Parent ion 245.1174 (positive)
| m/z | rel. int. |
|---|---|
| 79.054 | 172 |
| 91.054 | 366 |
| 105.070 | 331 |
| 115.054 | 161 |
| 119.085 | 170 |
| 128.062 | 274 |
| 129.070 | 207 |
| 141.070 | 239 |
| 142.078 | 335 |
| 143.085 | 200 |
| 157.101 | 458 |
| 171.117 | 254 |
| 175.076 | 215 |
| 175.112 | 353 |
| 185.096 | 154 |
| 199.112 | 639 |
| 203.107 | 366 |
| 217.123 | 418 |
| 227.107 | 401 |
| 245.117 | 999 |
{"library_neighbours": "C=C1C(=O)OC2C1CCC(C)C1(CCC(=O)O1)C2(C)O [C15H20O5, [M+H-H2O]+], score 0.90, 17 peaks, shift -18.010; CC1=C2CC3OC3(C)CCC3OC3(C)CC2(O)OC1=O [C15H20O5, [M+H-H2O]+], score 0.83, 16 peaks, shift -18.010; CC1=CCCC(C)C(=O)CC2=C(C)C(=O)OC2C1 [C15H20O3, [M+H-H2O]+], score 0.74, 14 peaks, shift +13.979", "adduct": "[M+H-H2O]+", "neutral_mass": "262.1205", "formula": "C15H18O4", "class": "Terpene lactones", "np_class": "Terpenoids; Sesquiterpenoids", "groups": "lactone", "name": "Psilostachyin B", "smiles": "C=C1C(=O)OC2C1CCC(C)=C1CCC(=O)OC12C", "reported_from": "Ambrosia tenuifolia, Ambrosia psilostachya and others", "instrument": "Orbitrap ID-X", "collision_energy": "merged NCE 20/30/60"}
